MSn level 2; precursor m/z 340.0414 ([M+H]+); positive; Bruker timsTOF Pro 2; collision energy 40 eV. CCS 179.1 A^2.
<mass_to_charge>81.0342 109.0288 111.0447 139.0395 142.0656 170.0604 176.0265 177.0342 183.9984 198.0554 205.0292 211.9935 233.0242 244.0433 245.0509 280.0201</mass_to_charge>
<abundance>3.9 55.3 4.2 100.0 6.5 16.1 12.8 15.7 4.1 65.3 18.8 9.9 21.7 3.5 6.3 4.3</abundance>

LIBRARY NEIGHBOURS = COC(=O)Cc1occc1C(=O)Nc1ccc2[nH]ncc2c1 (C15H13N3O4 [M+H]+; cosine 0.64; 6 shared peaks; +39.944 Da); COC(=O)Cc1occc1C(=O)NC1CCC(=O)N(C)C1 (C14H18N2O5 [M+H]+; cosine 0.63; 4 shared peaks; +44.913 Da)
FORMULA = C15H14ClNO4S
SMILES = COC(=O)Cc1occc1C(=O)Nc1ccc(SC)c(Cl)c1
